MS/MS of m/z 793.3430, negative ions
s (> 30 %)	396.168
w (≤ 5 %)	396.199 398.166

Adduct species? [2M-H]-. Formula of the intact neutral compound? C20H23N5O4. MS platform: Bruker timsTOF Pro 2. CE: 20 eV. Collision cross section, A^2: 274.0.
